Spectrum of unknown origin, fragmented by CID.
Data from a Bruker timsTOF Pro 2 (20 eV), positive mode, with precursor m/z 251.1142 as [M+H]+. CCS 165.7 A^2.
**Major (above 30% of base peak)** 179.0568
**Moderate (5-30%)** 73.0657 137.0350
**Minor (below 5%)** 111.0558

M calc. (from [M+H]+): 251.1142 - 1.0073 = 250.1069 Da
Entry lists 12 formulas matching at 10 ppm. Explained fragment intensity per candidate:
C11H14N4O3 +1.3 ppm, 100%
C11H22O2S2 +3.2 ppm, 89%
C6H15ClN8O +4.8 ppm, 100%
C9H19N2O4P -5.3 ppm, 91%
C10H18O7 +6.7 ppm, 89%
Result: C11H14N4O3 (+1.3 ppm, RDBE 7). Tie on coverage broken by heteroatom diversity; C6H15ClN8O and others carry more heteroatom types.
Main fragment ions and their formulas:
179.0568 C7H7N4O2+, loss of C4H8O
73.0657 C4H9O+, loss of C7H6N4O2
Portions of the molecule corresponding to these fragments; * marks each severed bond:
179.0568 *c1noc(-c2ccc(=O)n(C)n2)n1
73.0657 *C(C)(C)OC
The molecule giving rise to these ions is O=c1ccc(-c2nc(C(C)(C)OC)no2)nn1C (C11H14N4O3).
